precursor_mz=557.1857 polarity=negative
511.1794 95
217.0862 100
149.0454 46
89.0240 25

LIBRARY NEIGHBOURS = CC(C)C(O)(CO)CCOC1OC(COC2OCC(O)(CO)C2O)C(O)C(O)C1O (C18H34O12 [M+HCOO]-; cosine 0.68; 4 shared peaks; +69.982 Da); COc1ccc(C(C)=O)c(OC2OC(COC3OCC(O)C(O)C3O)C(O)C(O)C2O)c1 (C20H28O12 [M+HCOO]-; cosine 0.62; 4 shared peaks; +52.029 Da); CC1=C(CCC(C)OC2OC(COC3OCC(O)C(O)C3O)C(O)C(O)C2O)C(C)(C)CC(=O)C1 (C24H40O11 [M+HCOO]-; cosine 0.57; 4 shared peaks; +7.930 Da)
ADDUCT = [M+HCOO]-
NEUTRAL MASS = 512.1894
CANDIDATE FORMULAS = C16H39Cl2N6O4PS (+1.3 ppm), C22H34F2O9S (-3.2 ppm), C25H30ClN6O2P (+3.6 ppm), C24H32O12 (-3.7 ppm); 202 CHNOPSFCl formulas within 5 ppm
FORMULA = C24H32O12
CLASS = Organooxygen compounds / Carbohydrates and carbohydrate conjugates
GROUPS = ketone, alcohol, glycoside, benzene ring
SMILES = C=C(COC1OC(COC2OCC(O)(CO)C2O)C(O)C(O)C1O)C1Cc2cc(C(C)=O)ccc2O1
INSTRUMENT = Orbitrap ID-X
COLLISION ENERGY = 20% (normalized)
